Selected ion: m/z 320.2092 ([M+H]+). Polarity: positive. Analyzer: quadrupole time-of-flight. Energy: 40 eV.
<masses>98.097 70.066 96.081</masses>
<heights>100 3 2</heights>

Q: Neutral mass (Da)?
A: 319.2008
Q: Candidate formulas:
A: C16H25N5O2 (+3.4 ppm), C16H33NOS2 (+4.9 ppm), C21H25N3 (-9.2 ppm); 12 CHNOPSFCl formulas within 10 ppm
Q: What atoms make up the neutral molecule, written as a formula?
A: C16H25N5O2
Q: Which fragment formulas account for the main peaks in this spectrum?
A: 98.097 C6H12N+, 70.066 C4H8N+
Q: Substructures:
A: amide, methoxy, tertiary amine, piperidine, piperazine, pyrimidine
Q: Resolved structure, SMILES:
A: C1CCC(N2CCN(C(=O)c3ncc(OC)cn3)CC2)CN1C
